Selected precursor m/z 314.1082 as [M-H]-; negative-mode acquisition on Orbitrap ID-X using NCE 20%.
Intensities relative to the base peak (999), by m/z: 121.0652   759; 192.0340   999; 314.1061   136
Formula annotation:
C15H17N5OS
Canonical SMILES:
Cc1ccc(OCCSc2nc3ncnc(N)c3[nH]2)cc1C
Title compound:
8-{[2-(3,4-dimethylphenoxy)ethyl]sulfanyl}-9H-purin-6-ylamine
